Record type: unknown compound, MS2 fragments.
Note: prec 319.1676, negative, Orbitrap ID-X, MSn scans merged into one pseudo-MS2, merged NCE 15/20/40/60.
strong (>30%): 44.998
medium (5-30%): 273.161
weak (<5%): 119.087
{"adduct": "[M+HCOO]-", "fragments": "273.161 C16H21N2O2-, 119.087 C9H11-", "formula": "C16H22N2O2", "smiles": "Cc1cccc(C)c1CCNC(=O)C1CCNC(=O)C1"}
